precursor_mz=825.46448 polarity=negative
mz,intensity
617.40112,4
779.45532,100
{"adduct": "[M+HCOO]-", "formula": "C42H68O13", "fragments": "779.45532 C42H67O13-", "neutral_losses": "CH2O2 (formic acid from the adduct) to 779.45532", "class": "Prenol lipids / Terpene glycosides", "np_class": "Terpenoids > Triterpenoids", "groups": "alcohol, glycoside", "smiles": "CC1OC(OC2CCC3(C)C(CCC4(C)C3C=CC35OCC6(CCC(C)(C)CC63)C(O)CC45C)C2(C)CO)C(O)C(OC2OC(CO)C(O)C(O)C2O)C1O", "main_family": "Apiaceae", "instrument": "Orbitrap ID-X", "collision_energy": "NCE 20"}
